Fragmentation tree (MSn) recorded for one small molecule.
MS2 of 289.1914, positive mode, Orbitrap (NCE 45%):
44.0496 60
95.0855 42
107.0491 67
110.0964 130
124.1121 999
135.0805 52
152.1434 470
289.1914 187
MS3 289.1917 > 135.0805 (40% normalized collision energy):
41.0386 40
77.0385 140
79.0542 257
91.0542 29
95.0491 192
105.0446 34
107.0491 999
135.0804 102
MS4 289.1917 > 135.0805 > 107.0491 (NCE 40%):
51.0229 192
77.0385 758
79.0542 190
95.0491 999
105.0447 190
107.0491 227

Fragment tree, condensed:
C17H25N2O2+ -(C8H14N2O)-> C9H11O+ -(C2H4)-> C7H7O+
Which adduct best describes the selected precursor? [M+H]+
Proposed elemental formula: C17H24N2O2
Resolved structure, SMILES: NC(=O)c1ccc(OCCCN2CC3CCCC3C2)cc1
